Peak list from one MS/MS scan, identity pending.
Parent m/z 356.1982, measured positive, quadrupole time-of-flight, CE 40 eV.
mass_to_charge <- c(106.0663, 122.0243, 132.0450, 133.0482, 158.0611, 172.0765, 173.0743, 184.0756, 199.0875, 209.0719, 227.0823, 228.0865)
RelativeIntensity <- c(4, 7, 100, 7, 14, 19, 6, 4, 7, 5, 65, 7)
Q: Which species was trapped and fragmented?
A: [M+H]+
Q: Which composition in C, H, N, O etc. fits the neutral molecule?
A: C20H25N3O3
Q: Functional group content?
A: amide, benzene ring, pyridine
Q: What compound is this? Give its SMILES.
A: CCN(Cc1cccc(NC(=O)c2ccc(OC(C)C)nc2)c1)C(C)=O
